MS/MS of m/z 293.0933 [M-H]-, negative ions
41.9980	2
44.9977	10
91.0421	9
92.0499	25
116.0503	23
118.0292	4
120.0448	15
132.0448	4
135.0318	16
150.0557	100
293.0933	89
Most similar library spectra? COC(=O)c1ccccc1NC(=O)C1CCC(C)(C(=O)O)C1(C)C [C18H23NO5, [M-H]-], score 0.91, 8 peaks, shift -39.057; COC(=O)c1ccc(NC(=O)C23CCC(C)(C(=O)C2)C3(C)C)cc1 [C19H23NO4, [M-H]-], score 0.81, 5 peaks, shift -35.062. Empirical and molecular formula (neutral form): C17H14N2O3. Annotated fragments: 150.0557 C8H8NO2-, 135.0318 C7H5NO2-, 120.0448 C7H6NO-, 116.0503 C8H6N-, 92.0499 C6H6N-. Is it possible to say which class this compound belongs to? Benzenoids / Benzene and substituted derivatives. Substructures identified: ester, amide, methoxy, benzene ring, indole. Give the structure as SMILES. COC(=O)c1ccccc1NC(=O)c1c[nH]c2ccccc12. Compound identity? Cephalandole B. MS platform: Orbitrap ID-X. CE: NCE 20/30/45/60 merged.
